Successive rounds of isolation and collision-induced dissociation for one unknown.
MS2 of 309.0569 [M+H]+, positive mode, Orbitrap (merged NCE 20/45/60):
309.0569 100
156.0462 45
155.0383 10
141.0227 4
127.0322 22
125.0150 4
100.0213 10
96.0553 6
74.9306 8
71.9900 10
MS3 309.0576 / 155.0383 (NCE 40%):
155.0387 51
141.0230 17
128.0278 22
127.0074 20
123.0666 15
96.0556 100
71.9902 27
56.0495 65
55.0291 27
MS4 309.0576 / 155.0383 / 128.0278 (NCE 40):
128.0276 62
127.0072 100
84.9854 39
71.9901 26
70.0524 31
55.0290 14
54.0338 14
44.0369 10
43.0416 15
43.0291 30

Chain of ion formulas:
C13H14ClN4OS+, minus C8H7ClO gives C5H7N4S+, minus CHN gives C4H6N3S+
formula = C13H13ClN4OS
smiles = O=C(CSC1=NNC2=NCCCN21)c1ccc(Cl)cc1
